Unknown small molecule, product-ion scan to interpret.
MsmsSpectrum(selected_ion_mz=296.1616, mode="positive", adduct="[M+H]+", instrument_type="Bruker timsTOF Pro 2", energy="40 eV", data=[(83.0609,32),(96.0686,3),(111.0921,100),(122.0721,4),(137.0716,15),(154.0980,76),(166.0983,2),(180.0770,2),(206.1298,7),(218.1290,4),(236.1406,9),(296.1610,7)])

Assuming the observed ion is [M+H]+, M is 296.1616 - 1.0073 = 295.1543 Da.
Exam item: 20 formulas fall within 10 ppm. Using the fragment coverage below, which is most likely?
C15H17N7 -0.7 ppm, 96%
C14H21N3O4 +3.8 ppm, 100%
C12H18FN7O -4.6 ppm, 100%
C8H22N7O3P +7.3 ppm, 91%
C9H19F2N7O2 -8.5 ppm, 91%
Fragment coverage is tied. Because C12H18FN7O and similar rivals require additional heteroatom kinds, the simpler C14H21N3O4 is chosen (+3.8 ppm; RDBE 6).
Key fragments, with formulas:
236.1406 C12H18N3O2+, loss of acetic acid (C2H4O2)
218.1290 C12H16N3O+, loss of C2H6O3
206.1298 C11H16N3O+, loss of C3H6O3
154.0980 C7H12N3O+, loss of C7H10O3
137.0716 C7H9N2O+, loss of C7H13NO3
122.0721 C6H8N3+, loss of C8H14O4
111.0921 C6H11N2+, loss of C8H11NO4
83.0609 C4H7N2+, loss of C10H15NO4
Candidate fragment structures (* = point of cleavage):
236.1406 *C1(NC(=O)c2cc(CC)nn2C)CCOCC1
154.0980 *NC(=O)c1cc(CC)nn1C
137.0716 *C(=O)c1cc(CC)nn1C
111.0921 *c1cc(CC)nn1C
The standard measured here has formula C14H21N3O4 and structure CCc1cc(C(=O)NC2(CC(=O)O)CCOCC2)n(C)n1.
